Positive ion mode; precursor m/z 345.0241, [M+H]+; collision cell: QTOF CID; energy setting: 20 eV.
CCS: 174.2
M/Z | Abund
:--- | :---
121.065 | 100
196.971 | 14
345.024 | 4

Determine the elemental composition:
C16H13BrN2O2
Propose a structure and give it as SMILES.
COc1ccc(Cc2nc(-c3ccc(Br)cc3)no2)cc1
Structure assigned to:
3-(4-bromophenyl)-5-[(4-methoxyphenyl)methyl]-1,2,4-oxadiazole
